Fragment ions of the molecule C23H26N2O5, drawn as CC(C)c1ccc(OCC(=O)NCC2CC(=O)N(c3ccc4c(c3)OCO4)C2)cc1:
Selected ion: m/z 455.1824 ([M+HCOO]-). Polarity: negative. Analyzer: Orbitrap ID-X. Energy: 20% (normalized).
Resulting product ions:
44.9976	999
409.1770	476
351.1710	54
